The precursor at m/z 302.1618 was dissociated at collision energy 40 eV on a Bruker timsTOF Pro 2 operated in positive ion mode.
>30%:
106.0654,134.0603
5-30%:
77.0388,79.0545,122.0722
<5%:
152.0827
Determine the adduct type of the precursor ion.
[M+H]+
Formulas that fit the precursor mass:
C15H19N5O2 (+2.2 ppm), C10H20ClN9 (+5.0 ppm), C12H25F2NO3S (+7.3 ppm), C8H24FN7S2 (+8.8 ppm); 22 CHNOPSFCl formulas within 10 ppm
Q: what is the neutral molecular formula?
C15H19N5O2
Assign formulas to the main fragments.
134.0603 C8H8NO+, 106.0654 C7H8N+, 77.0388 C6H5+
Deduced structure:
Cc1ccc(C(=O)NCC2CCOC2c2ncn[nH]2)c(C)n1
